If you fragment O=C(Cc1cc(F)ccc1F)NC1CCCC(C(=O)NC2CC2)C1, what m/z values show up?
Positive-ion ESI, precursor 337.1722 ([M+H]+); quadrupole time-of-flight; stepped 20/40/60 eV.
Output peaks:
[81.070,0.06] = C6H9+;[83.086,0.05] = C6H11+;[100.076,0.07] = C5H10NO+;[126.092,1.00] = C7H12NO+;[127.036,0.10] = C7H5F2+;[247.145,0.05];[280.115,0.05] = C15H16F2NO2+;[337.172,0.08] = C18H23F2N2O2+
